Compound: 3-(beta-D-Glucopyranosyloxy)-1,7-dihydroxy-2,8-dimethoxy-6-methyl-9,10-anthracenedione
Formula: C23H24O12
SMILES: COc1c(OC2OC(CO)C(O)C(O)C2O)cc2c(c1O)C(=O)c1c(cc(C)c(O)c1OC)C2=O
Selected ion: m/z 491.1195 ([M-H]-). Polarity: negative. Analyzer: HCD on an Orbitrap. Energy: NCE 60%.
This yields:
above 30% of base peak: [285.0397; 298.0110; 270.0160; 313.0345; 242.0213; 299.0188; 271.0239]
5-30%: [300.0265; 202.0264; 314.0423; 433.0774; 301.0344; 267.0290; 461.0720; 295.0241; 284.0318; 257.0083; 214.0261]
below 5%: [174.0314; 283.0237]
